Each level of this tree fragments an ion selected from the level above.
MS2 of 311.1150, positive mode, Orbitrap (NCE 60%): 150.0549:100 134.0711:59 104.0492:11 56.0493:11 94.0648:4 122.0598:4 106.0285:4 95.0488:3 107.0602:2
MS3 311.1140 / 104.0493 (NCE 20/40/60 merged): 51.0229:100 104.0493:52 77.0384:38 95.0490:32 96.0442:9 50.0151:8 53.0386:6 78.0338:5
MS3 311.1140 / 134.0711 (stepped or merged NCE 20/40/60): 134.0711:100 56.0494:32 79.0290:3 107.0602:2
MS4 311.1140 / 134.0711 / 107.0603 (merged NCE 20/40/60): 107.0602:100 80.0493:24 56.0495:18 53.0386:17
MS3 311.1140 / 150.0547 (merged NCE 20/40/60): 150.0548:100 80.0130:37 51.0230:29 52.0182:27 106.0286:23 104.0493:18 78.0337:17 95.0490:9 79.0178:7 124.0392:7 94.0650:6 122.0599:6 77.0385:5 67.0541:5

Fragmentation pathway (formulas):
C16H15N4O3+, minus C9H9N3O3 gives C7H6N+
C16H15N4O3+, minus C9H7NO3 gives C7H8N3+, minus CHN gives C6H7N2+
C16H15N4O3+, minus C8H7N3O gives C8H8NO2+
Adduct: [M+H]+
Formula: C16H14N4O3
Smiles: Cc1cn2nc(C(=O)Nc3ccc4c(c3)OCCO4)ccc2n1
